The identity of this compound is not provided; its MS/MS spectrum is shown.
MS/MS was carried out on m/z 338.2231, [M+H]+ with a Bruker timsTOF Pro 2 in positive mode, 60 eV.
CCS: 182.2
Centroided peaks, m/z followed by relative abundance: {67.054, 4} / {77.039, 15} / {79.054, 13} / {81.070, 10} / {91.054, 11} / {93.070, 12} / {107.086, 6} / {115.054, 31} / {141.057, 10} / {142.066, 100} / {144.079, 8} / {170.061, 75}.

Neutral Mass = 337.2154
Diagnostic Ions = 91.054 = benzyl/tropylium; 77.039 = phenyl
Formula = C21H27N3O
Rdbe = 10
Smiles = NCC1(C2CCCCN2C(=O)Cc2ccc3cnccc3c2)CCC1
